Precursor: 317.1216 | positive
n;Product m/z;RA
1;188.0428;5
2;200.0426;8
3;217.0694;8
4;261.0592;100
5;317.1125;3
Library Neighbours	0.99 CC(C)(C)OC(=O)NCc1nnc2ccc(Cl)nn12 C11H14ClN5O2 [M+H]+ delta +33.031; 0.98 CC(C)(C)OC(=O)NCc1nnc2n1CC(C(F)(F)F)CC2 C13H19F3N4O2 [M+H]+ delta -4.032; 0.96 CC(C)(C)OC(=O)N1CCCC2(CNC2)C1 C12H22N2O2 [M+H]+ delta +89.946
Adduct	[M+H]+
Neutral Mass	316.1147
Formula	C13H15F3N4O2
Groups	carbamate, pyridine, trifluoromethyl
Name	tert-butyl n-{[7-(trifluoromethyl)-[1,2,4]triazolo[4,3-a]pyridin-3-yl]methyl}carbamate
Smiles	C(=O)(NCc1nnc2cc(C(F)(F)F)ccn12)OC(C)(C)C
Instrument	Orbitrap ID-X
Collision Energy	NCE 30
